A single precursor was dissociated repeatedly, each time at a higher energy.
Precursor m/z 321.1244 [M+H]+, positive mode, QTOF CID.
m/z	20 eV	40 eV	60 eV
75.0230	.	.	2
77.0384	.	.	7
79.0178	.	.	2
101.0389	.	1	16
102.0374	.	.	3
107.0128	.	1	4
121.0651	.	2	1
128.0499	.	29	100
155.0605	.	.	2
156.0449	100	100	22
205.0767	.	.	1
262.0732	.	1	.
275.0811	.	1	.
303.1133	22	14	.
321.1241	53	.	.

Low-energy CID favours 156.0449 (C10H6NO+), whereas high-energy CID favours 128.0499 (C9H6N+).
1. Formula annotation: C19H16N2O3
2. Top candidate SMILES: O=C(Nc1ccc2c(c1)OCCCO2)c1cccc2cccnc12
